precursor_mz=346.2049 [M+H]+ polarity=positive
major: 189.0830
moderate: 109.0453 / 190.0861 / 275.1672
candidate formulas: C18H24FN5O (+3.3 ppm), C14H30ClF2N3O2 (-5.3 ppm), C15H30F3NO2S (+7.8 ppm), C12H29ClFN5O3 (+9.6 ppm); 25 CHNOPSFCl formulas within 10 ppm
formula: C18H24FN5O
precursor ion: C18H25FN5O+
smiles: CCNC(=O)N1CCC(NCc2cnn(Cc3ccc(F)cc3)c2)C1
name: N-ethyl-3-[({1-[(4-fluorophenyl)methyl]-1H-pyrazol-4-yl}methyl)amino]pyrrolidine-1-carboxamide
instrument: Bruker timsTOF Pro 2
collision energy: 20 eV
ccs: 187.4
